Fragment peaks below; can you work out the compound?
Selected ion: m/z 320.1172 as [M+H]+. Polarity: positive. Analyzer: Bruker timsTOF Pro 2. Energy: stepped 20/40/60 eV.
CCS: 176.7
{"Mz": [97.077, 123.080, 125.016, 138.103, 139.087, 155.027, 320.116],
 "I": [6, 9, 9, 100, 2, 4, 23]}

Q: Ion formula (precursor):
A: C16H19ClN3O2+
Q: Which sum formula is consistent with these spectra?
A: C16H18ClN3O2
Q: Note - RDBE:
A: 9
Q: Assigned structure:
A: CCc1cc(NC(=O)Cc2c(Cl)cccc2OC)nc(C)n1
Q: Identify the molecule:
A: 2-(2-chloro-6-methoxyphenyl)-N-(6-ethyl-2-methylpyrimidin-4-yl)acetamide
